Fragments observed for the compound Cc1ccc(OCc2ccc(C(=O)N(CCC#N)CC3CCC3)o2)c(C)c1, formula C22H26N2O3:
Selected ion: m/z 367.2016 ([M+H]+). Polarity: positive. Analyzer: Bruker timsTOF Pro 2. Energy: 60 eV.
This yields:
{"MZ": [79.0181, 80.0258, 81.0335, 97.0288, 106.0297, 108.0211, 120.0451, 136.0395],
 "I": [8, 44, 100, 8, 8, 77, 8, 6],
 "ann": ["C5H3O+", "C5H4O+", "C5H5O+", "C5H5O2+", "C6H4NO+", "C6H4O2+", "C7H6NO+", ""]}
